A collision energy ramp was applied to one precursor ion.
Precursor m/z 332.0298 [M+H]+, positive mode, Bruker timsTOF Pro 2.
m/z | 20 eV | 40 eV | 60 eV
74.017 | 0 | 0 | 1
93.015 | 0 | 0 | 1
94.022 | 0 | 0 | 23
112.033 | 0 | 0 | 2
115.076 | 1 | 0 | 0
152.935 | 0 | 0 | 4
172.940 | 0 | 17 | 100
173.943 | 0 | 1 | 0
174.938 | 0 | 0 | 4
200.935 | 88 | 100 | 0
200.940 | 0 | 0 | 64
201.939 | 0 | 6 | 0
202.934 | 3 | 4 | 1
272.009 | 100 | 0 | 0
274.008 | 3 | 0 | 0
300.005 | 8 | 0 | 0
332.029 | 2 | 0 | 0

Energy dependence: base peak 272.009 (C11H12BrFNO+) at low CE -> 172.940 (C6H3BrF+) at high CE.
Q: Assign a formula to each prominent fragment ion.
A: 272.009 C11H12BrFNO+, 200.935 C7H3BrFO+, 172.940 C6H3BrF+, 94.022 C6H3F+
Q: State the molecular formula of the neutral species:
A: C13H15BrFNO3
Q: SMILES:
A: CCC(C)(NC(=O)c1cc(F)ccc1Br)C(=O)OC
